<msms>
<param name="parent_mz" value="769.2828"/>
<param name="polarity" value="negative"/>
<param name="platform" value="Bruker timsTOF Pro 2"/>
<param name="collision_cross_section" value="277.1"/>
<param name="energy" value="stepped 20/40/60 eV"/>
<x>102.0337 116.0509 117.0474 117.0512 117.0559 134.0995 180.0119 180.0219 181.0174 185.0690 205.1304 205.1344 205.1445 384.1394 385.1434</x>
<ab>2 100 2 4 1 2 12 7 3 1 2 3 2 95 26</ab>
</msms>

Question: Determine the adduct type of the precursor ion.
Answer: [2M-H]-
Question: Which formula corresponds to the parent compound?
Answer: C20H23N3O3S
Question: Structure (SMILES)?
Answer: Cc1cc(C)c(NC(=O)CN(C)S(=O)(=O)Cc2ccc(C#N)cc2)c(C)c1
